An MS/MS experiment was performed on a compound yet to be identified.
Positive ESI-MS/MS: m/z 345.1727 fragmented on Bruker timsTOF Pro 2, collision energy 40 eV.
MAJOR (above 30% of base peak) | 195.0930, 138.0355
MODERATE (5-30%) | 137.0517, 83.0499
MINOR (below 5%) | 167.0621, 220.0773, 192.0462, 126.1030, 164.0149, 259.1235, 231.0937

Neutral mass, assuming [M+H]+: 345.1727 - 1.0073 = 344.1654 Da.
Accurate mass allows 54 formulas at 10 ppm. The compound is C18H21FN4O2 (+1.7 ppm, 10 rings plus double bonds).
Interpretation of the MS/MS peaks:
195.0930 C10H12FN2O+, loss of C8H10N2O
167.0621 C8H8FN2O+, loss of C10H14N2O
138.0355 C7H5FNO+, loss of C11H17N3O
137.0517 C7H6FN2+, loss of C11H16N2O2
83.0499 C5H7O+, loss of C13H15FN4O
Fragmentation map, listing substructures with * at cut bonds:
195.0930 *CCCNC(=O)c1cc(F)ccc1N*
167.0621 *CNC(=O)c1cc(F)ccc1N*
83.0499 *C(=O)C1CC1C
The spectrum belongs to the C18H21FN4O2 compound c1(C(=O)NCCCn2ccnc2)cc(F)ccc1NC(=O)C1CC1C.
